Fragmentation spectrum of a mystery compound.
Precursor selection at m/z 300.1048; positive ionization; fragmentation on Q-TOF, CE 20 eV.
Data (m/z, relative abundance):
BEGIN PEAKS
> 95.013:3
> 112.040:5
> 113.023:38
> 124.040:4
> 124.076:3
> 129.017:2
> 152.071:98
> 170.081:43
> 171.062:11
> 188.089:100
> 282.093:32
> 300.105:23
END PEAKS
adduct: [M+H]+
neutral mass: 299.0969
formula: C14H15F2NO4
rdbe: 7
smiles: CC(COc1ccc(F)cc1F)NC(=O)C1CC1C(=O)O
